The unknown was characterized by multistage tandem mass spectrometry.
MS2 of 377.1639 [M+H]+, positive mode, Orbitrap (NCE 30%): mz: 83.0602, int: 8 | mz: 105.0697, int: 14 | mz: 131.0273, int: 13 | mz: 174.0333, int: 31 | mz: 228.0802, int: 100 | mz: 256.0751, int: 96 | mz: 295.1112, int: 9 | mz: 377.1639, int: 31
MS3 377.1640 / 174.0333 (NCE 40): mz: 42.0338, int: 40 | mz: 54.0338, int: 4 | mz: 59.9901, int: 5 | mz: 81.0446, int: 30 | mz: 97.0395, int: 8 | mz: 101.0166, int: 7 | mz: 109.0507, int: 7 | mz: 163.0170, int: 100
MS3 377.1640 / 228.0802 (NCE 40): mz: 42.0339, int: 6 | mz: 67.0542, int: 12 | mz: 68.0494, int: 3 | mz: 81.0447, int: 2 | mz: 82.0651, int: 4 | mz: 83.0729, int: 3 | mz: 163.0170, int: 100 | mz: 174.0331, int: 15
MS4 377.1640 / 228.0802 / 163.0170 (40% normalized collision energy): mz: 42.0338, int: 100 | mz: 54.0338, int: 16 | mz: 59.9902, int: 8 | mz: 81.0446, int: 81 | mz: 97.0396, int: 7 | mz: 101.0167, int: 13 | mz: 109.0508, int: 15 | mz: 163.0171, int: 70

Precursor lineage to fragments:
C18H25N4O3S+, minus C13H17NO gives C5H8N3O2S+
C18H25N4O3S+, minus C9H11NO gives C9H14N3O2S+
{"formula": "C18H24N4O3S", "smiles": "Cn1cnc(S(=O)(=O)N2CCC(C(=O)NCCc3ccccc3)CC2)c1"}
